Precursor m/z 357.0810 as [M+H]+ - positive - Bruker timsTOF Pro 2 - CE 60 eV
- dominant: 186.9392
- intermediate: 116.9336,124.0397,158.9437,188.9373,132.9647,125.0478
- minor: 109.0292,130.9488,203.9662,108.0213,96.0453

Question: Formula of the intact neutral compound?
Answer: C15H21BrN2O3
Question: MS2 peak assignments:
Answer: 186.9392 C6H4BrO2+; 124.0397 C6H6NO2+; 116.9336 C3H2Br+
Question: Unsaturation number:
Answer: 6
Question: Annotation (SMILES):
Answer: Cc1oc(Br)cc1C(=O)NC1CCCC1N1CCC(O)C1
